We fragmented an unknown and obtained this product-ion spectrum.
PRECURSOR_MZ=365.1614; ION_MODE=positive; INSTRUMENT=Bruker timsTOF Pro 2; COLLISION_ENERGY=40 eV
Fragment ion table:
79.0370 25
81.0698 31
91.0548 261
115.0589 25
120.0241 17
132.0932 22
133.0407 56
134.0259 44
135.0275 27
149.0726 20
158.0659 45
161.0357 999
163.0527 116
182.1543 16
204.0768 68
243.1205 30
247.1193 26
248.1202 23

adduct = [M+H]+
formula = C20H20N4O3
smiles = Cc1noc2ncc(C(=O)N3CCN(C(=O)Cc4ccccc4)CC3)cc12
name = 1-(4-{3-methyl-[1,2]oxazolo[5,4-b]pyridine-5-carbonyl}piperazin-1-yl)-2-phenylethan-1-one
